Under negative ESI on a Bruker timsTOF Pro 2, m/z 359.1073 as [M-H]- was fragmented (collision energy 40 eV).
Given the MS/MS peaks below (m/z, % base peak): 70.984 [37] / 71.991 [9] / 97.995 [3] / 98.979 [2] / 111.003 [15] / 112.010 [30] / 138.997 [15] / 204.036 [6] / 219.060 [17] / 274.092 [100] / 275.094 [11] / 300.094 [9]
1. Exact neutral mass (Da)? 360.1144
2. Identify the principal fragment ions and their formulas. 219.060 C11H11N2OS-; 138.997 C5H3N2OS-; 112.010 C4H4N2S-
3. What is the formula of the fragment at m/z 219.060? C11H11N2OS-
4. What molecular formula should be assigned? C18H20N2O4S
5. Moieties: carboxylic acid, amide, methoxy, benzene ring, thiazole
6. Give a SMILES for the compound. OC(=O)c1csc(CNC(=O)C2(c3cccc(OC)c3)CCCC2)n1
